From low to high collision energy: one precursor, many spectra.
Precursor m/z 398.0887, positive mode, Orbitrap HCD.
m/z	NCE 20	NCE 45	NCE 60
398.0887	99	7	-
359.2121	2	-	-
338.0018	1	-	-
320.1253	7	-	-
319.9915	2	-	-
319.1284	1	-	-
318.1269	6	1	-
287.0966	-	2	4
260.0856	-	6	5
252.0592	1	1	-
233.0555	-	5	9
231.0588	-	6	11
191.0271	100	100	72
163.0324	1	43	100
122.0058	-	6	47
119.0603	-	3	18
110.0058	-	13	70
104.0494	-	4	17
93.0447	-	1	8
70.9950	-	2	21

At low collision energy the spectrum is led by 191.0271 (C9H7N2OS+); at high energy, 163.0324 (C8H7N2S+) takes over.
Adduct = [M+H]+
Fragments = 231.0588 C12H11N2OS+; 191.0271 C9H7N2OS+; 163.0324 C8H7N2S+; 110.0058 C5H4NS+
Formula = C16H14F3N5O2S
Smiles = Cc1nc(-n2cccc2)sc1C(=O)N1CCC(c2noc(C(F)(F)F)n2)C1
